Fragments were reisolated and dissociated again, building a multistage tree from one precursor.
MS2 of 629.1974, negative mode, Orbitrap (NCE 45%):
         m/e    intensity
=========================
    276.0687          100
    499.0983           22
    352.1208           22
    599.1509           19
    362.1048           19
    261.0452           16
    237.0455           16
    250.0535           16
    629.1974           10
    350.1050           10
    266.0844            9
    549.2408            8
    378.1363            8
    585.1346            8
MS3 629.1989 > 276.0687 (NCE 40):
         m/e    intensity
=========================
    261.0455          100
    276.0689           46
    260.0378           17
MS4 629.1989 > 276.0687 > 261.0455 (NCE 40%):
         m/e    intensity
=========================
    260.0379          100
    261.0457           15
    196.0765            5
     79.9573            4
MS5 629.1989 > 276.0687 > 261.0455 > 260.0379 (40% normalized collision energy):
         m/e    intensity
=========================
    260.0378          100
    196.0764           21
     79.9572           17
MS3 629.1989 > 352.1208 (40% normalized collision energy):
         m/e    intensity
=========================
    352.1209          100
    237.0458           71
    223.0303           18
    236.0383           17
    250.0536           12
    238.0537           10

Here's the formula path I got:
C31H37N2O8S2- -(C17H23NO5S)-> C14H14NO3S- -(CH3)-> C13H11NO3S- -(H)-> C13H10NO3S-
{"adduct": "[M-H]-", "formula": "C31H38N2O8S2", "smiles": "CC1(C)C(C=CC=C2N(CC)c3ccc(S(=O)(=O)[O-])cc3C2(C)C)=[N+](CCCCCC(=O)O)c2ccc(S(=O)(=O)O)cc21"}
